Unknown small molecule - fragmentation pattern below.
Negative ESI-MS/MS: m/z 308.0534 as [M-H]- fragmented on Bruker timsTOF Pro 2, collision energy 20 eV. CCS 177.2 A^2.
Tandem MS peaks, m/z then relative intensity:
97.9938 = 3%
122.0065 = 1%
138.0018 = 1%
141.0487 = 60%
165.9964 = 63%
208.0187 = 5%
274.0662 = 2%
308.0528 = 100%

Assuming [M-H]-, subtracting the adduct gives 308.0534 + 1.0073 = 309.0607 Da for the neutral.
Taking C13H15N3O2S2 from the 68 candidates at 10 ppm (+0.3 ppm error, RDBE 8).
Interpretation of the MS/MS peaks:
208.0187 C8H6N3O2S-, loss of C5H8S
165.9964 C7H4NO2S-, loss of C6H10N2S
141.0487 C6H9N2S-, loss of C7H5NO2S
97.9938 C3H2N2S-, loss of C10H12NO2S
Structural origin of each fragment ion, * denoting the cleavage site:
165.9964 *C(=O)CNC(=O)c1ccsc1
141.0487 *Nc1ncc(C(C)C)s1
97.9938 *Nc1ncc(*)s1
What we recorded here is N-[5-(propan-2-yl)-1,3-thiazol-2-yl]-2-[(thiophen-3-yl)formamido]acetamide, with formula C13H15N3O2S2 and SMILES CC(C)c1cnc(NC(=O)CNC(=O)c2ccsc2)s1.
